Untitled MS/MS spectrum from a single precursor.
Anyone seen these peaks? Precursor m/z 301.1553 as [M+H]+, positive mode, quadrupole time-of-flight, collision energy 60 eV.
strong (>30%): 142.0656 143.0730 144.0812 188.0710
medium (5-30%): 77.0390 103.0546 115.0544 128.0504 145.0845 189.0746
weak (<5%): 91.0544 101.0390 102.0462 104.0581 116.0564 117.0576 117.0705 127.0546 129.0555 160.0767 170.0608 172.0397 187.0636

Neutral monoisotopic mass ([M+H]+): 301.1553 - 1.0073 = 300.1480 Da
33 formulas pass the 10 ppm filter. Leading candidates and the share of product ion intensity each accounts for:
C8H22FN6O3P +1.7 ppm, 80%
C17H20N2O3 +2.1 ppm, 94%
C8H25N6O2PS -5.7 ppm, 75%
C15H17FN6 -6.2 ppm, 64%
C10H17FN8O2 +7.2 ppm, 75%
Record: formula C17H20N2O3; mass accuracy +2.1 ppm; RDBE 9; chosen by fragment support.
Key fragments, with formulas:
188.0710 C11H10NO2+, loss of C6H11NO
144.0812 C10H10N+, loss of C7H11NO3
143.0730 C10H9N+, loss of C7H12NO3
142.0656 C10H8N+, loss of C7H13NO3
128.0504 C9H6N+, loss of C8H15NO3
127.0546 C10H7+, loss of C7H14N2O3
77.0390 C6H5+, loss of C11H16N2O3; phenyl
Matched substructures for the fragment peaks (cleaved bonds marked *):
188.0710 *OC(=O)c1ccc2nc(C)ccc2c1
144.0812 *c1ccc2nc(C)ccc2c1
143.0730 *c1ccc2nc(C)ccc2c1
142.0656 *c1ccc2nc(C)ccc2c1
Record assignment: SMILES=c1(C(=O)OCCC(=O)NC(C)C)ccc2nc(C)ccc2c1; formula=C17H20N2O3
